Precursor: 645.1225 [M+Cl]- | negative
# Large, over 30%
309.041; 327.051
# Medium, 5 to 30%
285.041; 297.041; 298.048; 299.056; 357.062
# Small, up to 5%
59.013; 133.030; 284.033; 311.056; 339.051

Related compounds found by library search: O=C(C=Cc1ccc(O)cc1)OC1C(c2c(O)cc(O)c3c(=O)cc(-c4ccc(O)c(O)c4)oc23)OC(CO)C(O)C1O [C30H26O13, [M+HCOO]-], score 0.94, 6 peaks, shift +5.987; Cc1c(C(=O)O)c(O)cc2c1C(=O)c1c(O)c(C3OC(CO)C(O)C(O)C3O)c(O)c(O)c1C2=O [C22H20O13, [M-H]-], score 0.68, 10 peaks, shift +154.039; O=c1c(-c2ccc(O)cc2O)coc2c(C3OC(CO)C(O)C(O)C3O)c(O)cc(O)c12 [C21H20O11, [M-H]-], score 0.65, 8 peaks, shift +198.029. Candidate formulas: C27H30O16 (-0.5 ppm), C21H31F4N2O12P (-3.2 ppm), C32H32ClF5S2 (-3.8 ppm); 503 CHNOPSFCl formulas within 5 ppm. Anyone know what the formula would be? C27H30O16. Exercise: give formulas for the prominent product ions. 357.062 C18H13O8-, 339.051 C18H11O7-, 327.051 C17H11O7-, 309.041 C17H9O6-, 299.056 C16H11O6-, 298.048 C16H10O6-, 297.041 C16H9O6-, 285.041 C15H9O6-. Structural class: Flavonoids. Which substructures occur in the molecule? phenol; alcohol; glycoside; benzene ring. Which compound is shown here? 2''-O-beta-L-galactopyranosylorientin. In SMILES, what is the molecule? c1c(-c2ccc(O)c(O)c2)oc2c(C3OC(CO)C(O)C(O)C3OC3OC(CO)C(O)C(O)C3O)c(O)cc(O)c2c1=O. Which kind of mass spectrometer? Orbitrap ID-X. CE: NCE 60%.
